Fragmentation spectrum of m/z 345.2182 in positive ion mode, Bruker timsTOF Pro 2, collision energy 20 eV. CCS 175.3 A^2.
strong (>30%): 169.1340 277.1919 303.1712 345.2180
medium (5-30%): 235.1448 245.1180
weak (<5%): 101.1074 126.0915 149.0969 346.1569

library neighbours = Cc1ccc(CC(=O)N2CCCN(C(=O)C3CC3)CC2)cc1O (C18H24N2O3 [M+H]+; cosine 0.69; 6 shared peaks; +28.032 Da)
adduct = [M+H]+
candidate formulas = C20H28N2O3 (+2.7 ppm), C18H30F2N2S (+3.3 ppm), C17H32ClF3O (+4.5 ppm), C20H28F4 (-5.2 ppm), C13H25FN8O2 (+7.2 ppm); 27 CHNOPSFCl formulas within 10 ppm
formula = C20H28N2O3
smiles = c1c(CC(=O)N2CCCN(C(=O)C3CC3)CC2)cccc1OC(C)C
